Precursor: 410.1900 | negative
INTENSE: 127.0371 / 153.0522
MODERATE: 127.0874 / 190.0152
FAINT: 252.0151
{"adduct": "[M+HCOO]-", "candidate_formulas": "C14H31N5O2S2 (-0.3 ppm), C19H25F2N3O2 (+0.9 ppm), C14H23N9O3 (-1.6 ppm), C13H27N5O7 (+2.1 ppm); 43 CHNOPSFCl formulas within 10 ppm", "formula": "C19H25F2N3O2", "fragments": "153.0522 C9H7F2-; 127.0874 C6H11N2O-; 127.0371 C7H5F2-", "smiles": "C(NC(=O)N1CCC(Cc2cc(F)cc(F)c2)CC1)C1(C)CCC(=O)N1", "instrument": "Bruker timsTOF Pro 2", "collision_energy": "60 eV", "ccs": "196.0"}
